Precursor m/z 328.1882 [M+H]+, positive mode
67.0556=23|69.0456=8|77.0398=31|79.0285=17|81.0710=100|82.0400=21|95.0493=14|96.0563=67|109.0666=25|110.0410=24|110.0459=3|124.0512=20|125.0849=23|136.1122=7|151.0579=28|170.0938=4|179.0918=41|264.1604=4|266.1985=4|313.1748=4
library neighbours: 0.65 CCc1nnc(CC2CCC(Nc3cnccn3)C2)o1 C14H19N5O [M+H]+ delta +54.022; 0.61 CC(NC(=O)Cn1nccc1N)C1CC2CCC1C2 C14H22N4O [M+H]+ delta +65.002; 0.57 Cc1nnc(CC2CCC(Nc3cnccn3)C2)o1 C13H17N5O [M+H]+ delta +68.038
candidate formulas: C16H21N7O (+0.5 ppm), C16H29N3S2 (+1.9 ppm), C11H21F4N7 (+4.5 ppm), C10H23F2N7O3 (-6.5 ppm); 29 CHNOPSFCl formulas within 10 ppm
formula: C16H21N7O
smiles: O=C(C1CCC(Nc2ncccn2)CC1)N1CCn2ncnc2C1
instrument: Bruker timsTOF Pro 2
collision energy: 60 eV
ccs: 182.5
